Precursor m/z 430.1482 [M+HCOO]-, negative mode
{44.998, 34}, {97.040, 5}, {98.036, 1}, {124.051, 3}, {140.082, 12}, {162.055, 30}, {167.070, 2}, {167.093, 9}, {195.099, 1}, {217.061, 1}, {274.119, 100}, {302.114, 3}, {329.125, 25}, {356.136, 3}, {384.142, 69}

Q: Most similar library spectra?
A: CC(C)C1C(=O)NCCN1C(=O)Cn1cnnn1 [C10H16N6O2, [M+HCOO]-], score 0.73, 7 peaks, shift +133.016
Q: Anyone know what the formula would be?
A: C17H19N7O4
Q: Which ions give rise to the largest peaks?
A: 384.142 C17H18N7O4-; 274.119 C14H16N3O3-; 167.093 C7H11N4O-; 162.055 C9H8NO2-
Q: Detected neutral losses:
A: CH2O2 (formic acid from the adduct) to 384.142
Q: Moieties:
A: amide, piperazine, furan
Q: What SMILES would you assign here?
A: Cc1oc(-c2ccco2)nc1CC(=O)N1CCN(C(=O)Cn2cnnn2)CC1
Q: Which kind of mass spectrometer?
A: Orbitrap ID-X
Q: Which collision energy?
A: NCE 20
